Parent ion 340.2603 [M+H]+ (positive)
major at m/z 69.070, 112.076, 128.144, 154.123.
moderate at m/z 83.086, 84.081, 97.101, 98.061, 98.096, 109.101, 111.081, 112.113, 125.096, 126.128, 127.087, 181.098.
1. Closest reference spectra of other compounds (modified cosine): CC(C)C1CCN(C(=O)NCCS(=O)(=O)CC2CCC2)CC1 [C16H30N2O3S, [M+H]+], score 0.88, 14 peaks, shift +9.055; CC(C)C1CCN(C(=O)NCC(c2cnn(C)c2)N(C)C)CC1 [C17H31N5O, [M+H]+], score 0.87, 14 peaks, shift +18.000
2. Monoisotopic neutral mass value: 339.2522
3. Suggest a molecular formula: C18H33N3O3
4. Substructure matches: amide; methoxy; urea; piperidine
5. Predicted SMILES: C(CC(=O)N1CCC(NC(=O)N2CCC(C)CC(C)C2)CC1)OC
6. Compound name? N-[1-(3-methoxypropanoyl)piperidin-4-yl]-3,5-dimethylazepane-1-carboxamide
7. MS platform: Bruker timsTOF Pro 2
8. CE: 40 eV
9. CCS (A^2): 183.6
